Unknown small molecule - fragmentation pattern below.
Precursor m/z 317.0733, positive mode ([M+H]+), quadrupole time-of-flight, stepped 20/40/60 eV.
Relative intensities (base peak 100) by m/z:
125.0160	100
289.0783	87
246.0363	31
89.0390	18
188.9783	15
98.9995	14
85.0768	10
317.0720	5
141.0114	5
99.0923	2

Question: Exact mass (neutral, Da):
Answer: 316.0648
Question: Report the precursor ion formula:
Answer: C13H18ClN2O3S+
Question: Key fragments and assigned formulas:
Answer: 289.0783 C12H18ClN2O2S+, 246.0363 C10H13ClNO2S+, 188.9783 C7H6ClO2S+, 141.0114 C5H5N2OS+, 125.0160 C7H6Cl+, 89.0390 C7H5+, 85.0768 C4H9N2+
Question: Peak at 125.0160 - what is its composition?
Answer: C7H6Cl+
Question: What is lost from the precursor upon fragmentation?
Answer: CO (carbon monoxide) to 289.0783
Question: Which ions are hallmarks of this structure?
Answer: 125.0160 = chlorobenzyl
Question: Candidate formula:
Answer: C13H17ClN2O3S
Question: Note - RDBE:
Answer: 6
Question: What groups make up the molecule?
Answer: lactam, sulfonamide, benzene ring, aryl chloride
Question: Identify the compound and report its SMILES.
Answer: N1CCCN(S(=O)(=O)c2c(C)cccc2Cl)C(C)C1=O
